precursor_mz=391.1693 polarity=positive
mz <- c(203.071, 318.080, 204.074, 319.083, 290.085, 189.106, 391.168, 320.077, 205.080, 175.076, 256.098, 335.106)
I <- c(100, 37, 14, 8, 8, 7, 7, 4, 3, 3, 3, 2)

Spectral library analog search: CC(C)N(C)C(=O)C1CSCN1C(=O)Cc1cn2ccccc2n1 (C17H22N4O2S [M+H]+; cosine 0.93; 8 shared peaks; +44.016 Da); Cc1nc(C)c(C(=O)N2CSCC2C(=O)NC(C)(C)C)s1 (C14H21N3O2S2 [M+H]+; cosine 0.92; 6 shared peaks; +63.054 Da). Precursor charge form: [M+H]+. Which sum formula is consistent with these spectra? C20H26N2O4S. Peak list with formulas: 318.080 C16H16NO4S+; 290.085 C15H16NO3S+; 203.071 C12H11O3+; 189.106 C8H17N2OS+; 175.076 C11H11O2+. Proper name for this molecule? N-tert-butyl-3-[2-(2,3-dihydro-1,4-benzodioxin-6-yl)cyclopropanecarbonyl]-1,3-thiazolidine-4-carboxamide. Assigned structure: c1cc2c(cc1C1CC1C(=O)N1CSCC1C(=O)NC(C)(C)C)OCCO2. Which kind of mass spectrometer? Bruker timsTOF Pro 2. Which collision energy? 20 eV. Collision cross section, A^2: 199.9.
